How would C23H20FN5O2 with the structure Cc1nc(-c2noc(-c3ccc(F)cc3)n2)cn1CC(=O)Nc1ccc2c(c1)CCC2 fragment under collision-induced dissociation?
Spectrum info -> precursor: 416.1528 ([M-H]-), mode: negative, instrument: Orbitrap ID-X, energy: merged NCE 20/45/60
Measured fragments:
strong (>30%): 41.998 416.153
medium (5-30%): 121.028 122.035 188.039 216.057 217.065 230.072 242.060 243.068 257.084
